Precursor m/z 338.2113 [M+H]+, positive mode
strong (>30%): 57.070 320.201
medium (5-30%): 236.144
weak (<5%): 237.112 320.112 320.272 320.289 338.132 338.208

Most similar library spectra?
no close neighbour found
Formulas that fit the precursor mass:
C22H27NO2 (-0.5 ppm), C12H25F2N7O2 (+0.7 ppm), C16H33Cl2N3 (-3.4 ppm); 12 CHNOPSFCl formulas within 5 ppm
Based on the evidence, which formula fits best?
C22H27NO2
Top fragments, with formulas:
320.201 C22H26NO+; 236.144 C17H18N+; 57.070 C4H9+
Which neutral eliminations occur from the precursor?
H2O (water) to 320.201
Write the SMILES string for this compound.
CC(C)(C)C(=O)N1CCCC1C(O)(c1ccccc1)c1ccccc1
Instrument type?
Orbitrap ID-X
CE:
NCE 15
